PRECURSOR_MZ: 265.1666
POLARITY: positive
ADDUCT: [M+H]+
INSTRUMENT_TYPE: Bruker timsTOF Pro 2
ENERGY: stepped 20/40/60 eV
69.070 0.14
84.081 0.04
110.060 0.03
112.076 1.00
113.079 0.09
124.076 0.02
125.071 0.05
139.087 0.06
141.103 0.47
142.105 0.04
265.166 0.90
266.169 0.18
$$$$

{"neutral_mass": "264.1586", "precursor_ion": "C13H21N4O2+", "fragments": "141.103 C7H13N2O+; 139.087 C7H11N2O+; 125.071 C6H9N2O+; 112.076 C6H10NO+; 69.070 C5H9+", "formula": "C13H20N4O2", "rdbe": "6", "groups": "lactam; tertiary amine; pyrazole", "smiles": "Cn1nc(O)c2c1CN(CCC1CCNC1=O)CC2", "name": "3-(2-{3-hydroxy-1-methyl-1H,4H,5H,6H,7H-pyrazolo[3,4-c]pyridin-6-yl}ethyl)pyrrolidin-2-one"}
